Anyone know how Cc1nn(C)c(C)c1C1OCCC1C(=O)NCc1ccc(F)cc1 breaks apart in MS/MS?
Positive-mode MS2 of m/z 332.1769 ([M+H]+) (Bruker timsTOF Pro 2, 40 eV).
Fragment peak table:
Big peaks:
109.0457 [C7H6F+]
Mid-size peaks:
111.0927 [C6H11N2+] / 163.1236 / 181.1343
Small peaks:
123.0927 / 151.1235 [C9H15N2+] / 332.1775 [C18H23FN3O2+]
Ion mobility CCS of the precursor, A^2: 180.4
